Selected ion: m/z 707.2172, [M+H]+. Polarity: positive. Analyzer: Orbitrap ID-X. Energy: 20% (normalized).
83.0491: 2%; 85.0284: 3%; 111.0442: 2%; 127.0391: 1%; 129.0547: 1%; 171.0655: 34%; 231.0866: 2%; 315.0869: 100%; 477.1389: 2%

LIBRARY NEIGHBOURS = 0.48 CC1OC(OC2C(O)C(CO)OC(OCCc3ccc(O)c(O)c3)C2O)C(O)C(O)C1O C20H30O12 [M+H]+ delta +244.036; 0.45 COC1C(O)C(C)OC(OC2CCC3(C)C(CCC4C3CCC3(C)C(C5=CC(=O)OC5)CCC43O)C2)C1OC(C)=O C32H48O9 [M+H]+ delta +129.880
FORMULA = C33H38O17
FRAGMENTS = 315.0869 C17H15O6+; 171.0655 C8H11O4+
CLASS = Flavonoids / Flavonoid glycosides
SMILES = COc1ccc(-c2cc(=O)c3c(O)c(OC)c(OC4OC(COC5OC(C)C(O)C(OC(C)=O)C5OC(C)=O)C(O)C(O)C4O)cc3o2)cc1
NAME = Isolinariinn C
